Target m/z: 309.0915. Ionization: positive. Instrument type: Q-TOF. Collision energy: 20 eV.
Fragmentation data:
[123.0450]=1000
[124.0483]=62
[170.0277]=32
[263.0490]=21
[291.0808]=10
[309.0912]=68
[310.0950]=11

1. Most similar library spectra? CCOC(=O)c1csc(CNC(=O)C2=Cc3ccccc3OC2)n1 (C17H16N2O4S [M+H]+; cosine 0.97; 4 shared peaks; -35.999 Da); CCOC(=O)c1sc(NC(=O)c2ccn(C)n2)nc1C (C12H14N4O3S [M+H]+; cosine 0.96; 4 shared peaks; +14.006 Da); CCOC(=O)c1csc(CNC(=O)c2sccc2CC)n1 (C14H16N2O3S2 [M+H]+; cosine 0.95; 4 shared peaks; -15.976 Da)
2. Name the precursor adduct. [M+H]+
3. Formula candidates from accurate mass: C14H16N2O4S (+3.7 ppm), C12H19ClFN2O2P (-4.7 ppm), C19H16O2S (-9.3 ppm); 66 CHNOPSFCl formulas within 10 ppm
4. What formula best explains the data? C14H16N2O4S
5. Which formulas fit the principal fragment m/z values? 170.0277 C7H8NO2S+, 123.0450 C7H7O2+
6. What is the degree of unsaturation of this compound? 8
7. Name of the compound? ethyl 2-{[(2,5-dimethylfuran-3-yl)formamido]methyl}-1,3-thiazole-4-carboxylate
8. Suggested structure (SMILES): CCOC(=O)c1csc(CNC(=O)c2cc(C)oc2C)n1
